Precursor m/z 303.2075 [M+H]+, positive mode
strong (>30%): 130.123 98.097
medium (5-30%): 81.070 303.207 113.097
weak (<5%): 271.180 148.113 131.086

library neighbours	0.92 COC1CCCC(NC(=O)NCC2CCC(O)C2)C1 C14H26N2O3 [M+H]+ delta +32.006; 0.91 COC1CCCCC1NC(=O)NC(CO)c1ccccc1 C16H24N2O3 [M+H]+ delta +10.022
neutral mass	302.1994
candidate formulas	C18H26N2O2 (+2.6 ppm), C8H24F2N8O2 (+4.0 ppm), C13H24F2N6 (-9.4 ppm); 11 CHNOPSFCl formulas within 10 ppm
formula	C18H26N2O2
smiles	COC1CCCCC1NC(=O)NC1Cc2ccccc2C1C
instrument	Bruker timsTOF Pro 2
collision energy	20 eV
ccs	172.1
